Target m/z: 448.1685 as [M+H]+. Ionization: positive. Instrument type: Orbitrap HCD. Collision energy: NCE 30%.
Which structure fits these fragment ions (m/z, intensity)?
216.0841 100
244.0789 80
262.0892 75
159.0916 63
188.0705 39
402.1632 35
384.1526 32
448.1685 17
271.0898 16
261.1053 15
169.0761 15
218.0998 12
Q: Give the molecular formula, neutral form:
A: C25H25N3O3S
Q: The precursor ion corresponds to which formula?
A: C25H26N3O3S+
Q: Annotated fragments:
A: 402.1632 C24H24N3OS+; 244.0789 C14H14NOS+; 216.0841 C13H14NS+; 188.0705 C11H10NO2+; 159.0916 C10H11N2+
Q: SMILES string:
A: CC(C)c1ccc(-c2nc(CC(=O)NC(Cc3c[nH]c4ccccc34)C(=O)O)cs2)cc1
Q: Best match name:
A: (2S)-3-(1H-indol-3-yl)-2-(2-{2-[4-(propan-2-yl)phenyl]-1,3-thiazol-4-yl}acetamido)propanoic acid
